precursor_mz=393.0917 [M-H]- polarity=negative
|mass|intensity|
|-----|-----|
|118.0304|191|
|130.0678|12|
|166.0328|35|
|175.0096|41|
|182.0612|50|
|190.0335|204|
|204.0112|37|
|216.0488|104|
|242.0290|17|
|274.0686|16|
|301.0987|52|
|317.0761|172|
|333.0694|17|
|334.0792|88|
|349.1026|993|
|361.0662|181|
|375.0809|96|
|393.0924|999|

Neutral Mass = 394.0987
Formula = C21H18N2O4S
Fragments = 361.0662 C20H13N2O3S-; 349.1026 C20H17N2O2S-; 190.0335 C10H8NOS-
Neutral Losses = CH4O (methanol) to 361.0662, CO2 (carbon dioxide) to 349.1026
Rdbe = 14
Groups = carboxylic acid; amide; methoxy; benzene ring; thiazole
Smiles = COc1ccccc1-c1nc(C(=O)N2Cc3ccccc3CC2C(=O)O)cs1
Instrument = Bruker timsTOF Pro 2
Collision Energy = stepped 20/40/60 eV
Ccs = 202.1
